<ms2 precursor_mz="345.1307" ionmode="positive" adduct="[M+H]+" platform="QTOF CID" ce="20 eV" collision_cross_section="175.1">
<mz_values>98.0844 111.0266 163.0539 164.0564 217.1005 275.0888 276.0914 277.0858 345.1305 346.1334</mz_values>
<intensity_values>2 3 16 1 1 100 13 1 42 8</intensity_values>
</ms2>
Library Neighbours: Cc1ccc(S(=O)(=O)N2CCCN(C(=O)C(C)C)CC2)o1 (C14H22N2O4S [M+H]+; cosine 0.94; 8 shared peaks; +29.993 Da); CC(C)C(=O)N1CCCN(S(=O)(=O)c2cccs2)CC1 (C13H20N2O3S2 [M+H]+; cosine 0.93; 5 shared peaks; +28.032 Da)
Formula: C15H24N2O3S2
Fragments: 275.0888 C11H19N2O2S2+; 163.0539 C5H11N2O2S+
Groups: amide, sulfonamide, thiophene
Smiles: Cc1cc(C)c(S(=O)(=O)N2CCCN(C(=O)C(C)C)CC2)s1
Name: 1-{4-[(3,5-dimethylthiophen-2-yl)sulfonyl]-1,4-diazepan-1-yl}-2-methylpropan-1-one
